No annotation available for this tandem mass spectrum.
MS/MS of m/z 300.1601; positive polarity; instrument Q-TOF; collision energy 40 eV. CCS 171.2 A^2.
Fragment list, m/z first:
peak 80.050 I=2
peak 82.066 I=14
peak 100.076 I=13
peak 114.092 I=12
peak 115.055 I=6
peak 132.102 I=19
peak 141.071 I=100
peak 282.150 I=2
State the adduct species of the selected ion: [M+H]+. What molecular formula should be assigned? C18H21NO3. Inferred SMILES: c1cc(CC(=O)N2CC(OC)CC2CO)cc2ccccc12. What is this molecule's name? 1-[(2S,4S)-2-(hydroxymethyl)-4-methoxypyrrolidin-1-yl]-2-(naphthalen-2-yl)ethan-1-one.
